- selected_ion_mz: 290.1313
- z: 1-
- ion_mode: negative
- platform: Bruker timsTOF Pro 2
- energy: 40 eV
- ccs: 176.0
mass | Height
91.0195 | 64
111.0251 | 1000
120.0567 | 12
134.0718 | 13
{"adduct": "[M-H]-", "candidate_formulas": "C15H18FN3O2 (+0.9 ppm), C10H21F4N3S (-2.3 ppm), C14H23ClFNO2 (-5.4 ppm); 18 CHNOPSFCl formulas within 10 ppm", "formula": "C15H18FN3O2", "fragments": "111.0251 C6H4FO-, 91.0195 C6H3O-", "groups": "amide, benzene ring, pyrazole, aryl fluoride", "name": "3-ethyl-N-[2-(3-fluorophenoxy)propyl]-1H-pyrazole-5-carboxamide", "smiles": "c1(CC)cc(C(=O)NCC(C)Oc2cccc(F)c2)[nH]n1"}
